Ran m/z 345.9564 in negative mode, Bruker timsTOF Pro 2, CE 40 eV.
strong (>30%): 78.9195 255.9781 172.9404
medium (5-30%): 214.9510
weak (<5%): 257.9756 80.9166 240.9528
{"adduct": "[M-H]-", "formula": "C12H11BrFNO3S", "smiles": "O=C(NC1(C(=O)O)CCSC1)c1cc(F)cc(Br)c1"}
